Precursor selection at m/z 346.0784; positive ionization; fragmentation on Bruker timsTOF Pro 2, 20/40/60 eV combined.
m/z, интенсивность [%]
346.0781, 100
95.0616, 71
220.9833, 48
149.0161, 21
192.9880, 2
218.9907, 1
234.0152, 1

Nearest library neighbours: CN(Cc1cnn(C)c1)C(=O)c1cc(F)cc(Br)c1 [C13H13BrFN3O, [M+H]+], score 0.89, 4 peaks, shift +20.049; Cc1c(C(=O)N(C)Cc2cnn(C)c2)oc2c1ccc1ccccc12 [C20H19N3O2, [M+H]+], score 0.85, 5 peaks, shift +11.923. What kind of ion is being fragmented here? [M+H]+. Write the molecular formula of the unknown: C17H16ClN3OS. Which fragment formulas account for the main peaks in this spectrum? 220.9833 C11H6ClOS+; 95.0616 C5H7N2+. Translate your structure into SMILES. CN(Cc1cnn(C)c1)C(=O)c1ccc(-c2ccc(Cl)cc2)s1.
